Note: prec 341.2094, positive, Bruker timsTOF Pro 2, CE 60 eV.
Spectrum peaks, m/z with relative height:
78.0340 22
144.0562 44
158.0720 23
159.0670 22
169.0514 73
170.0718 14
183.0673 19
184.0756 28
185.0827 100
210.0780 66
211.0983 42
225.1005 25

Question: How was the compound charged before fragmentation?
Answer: [M+H]+
Question: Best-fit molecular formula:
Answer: C18H24N6O
Question: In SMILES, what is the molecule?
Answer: CC(C)NC(=O)C(C)N1CCN(c2nc3ccccn3c2C#N)CC1
